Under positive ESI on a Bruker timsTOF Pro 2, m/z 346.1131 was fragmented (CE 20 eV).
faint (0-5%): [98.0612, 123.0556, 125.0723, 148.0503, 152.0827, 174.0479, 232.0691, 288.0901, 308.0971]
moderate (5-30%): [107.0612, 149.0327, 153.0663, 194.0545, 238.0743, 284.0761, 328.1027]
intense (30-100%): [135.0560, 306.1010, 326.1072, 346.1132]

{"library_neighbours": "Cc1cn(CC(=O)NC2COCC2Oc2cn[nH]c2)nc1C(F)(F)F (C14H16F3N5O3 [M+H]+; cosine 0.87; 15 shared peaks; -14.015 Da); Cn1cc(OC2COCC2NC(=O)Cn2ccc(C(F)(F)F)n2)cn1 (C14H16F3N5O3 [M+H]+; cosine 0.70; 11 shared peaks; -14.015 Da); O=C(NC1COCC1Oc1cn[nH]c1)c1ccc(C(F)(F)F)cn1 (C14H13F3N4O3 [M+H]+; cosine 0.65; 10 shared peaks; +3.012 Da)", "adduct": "[M+H]+", "formula": "C13H14F3N5O3", "fragments": "328.1027 C13H13F3N5O2+; 326.1072 C13H14F2N5O3+; 306.1010 C13H13FN5O3+; 194.0545 C6H7F3N3O+; 153.0663 C7H9N2O2+", "groups": "amide; pyrazole; trifluoromethyl", "smiles": "O=C(Cn1ccc(C(F)(F)F)n1)NC1COCC1Oc1cn[nH]c1"}
